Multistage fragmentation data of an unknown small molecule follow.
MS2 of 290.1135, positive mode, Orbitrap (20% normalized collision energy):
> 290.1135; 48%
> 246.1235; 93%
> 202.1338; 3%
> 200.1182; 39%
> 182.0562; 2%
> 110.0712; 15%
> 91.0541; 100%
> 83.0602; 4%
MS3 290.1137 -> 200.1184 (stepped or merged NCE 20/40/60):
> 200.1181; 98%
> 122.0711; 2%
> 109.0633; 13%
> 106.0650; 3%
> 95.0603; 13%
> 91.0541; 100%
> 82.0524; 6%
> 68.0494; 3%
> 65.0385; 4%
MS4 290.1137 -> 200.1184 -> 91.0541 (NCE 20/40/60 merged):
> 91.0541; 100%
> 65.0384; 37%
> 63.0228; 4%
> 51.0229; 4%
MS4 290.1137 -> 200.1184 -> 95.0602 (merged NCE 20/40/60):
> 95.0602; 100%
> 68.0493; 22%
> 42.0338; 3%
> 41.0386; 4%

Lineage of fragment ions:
C14H16N3O4+ -(C2H2O4)-> C12H14N3+ -(C5H7N3)-> C7H7+
C14H16N3O4+ -(C2H2O4)-> C12H14N3+ -(C7H7N)-> C5H7N2+
Q: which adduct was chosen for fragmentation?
[M+H]+
So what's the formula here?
C14H15N3O4
Name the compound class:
Carboxylic acids and derivatives / Amino acids, peptides, and analogues
What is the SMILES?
O=C(NC(Cc1cnc[nH]1)C(=O)O)OCc1ccccc1
Library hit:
Z-His-OH
